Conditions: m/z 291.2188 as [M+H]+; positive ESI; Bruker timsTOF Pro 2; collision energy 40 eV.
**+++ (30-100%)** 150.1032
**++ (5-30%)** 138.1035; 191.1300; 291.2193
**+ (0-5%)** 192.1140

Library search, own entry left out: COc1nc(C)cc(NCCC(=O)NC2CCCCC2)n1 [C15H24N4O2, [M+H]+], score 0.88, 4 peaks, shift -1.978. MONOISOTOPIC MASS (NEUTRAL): 290.2107. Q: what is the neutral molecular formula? C16H26N4O. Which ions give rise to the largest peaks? 191.1300 C10H15N4+; 150.1032 C8H12N3+; 138.1035 C7H12N3+. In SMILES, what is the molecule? CCc1cc(NCCC(=O)NC2CCCCC2)nc(C)n1.
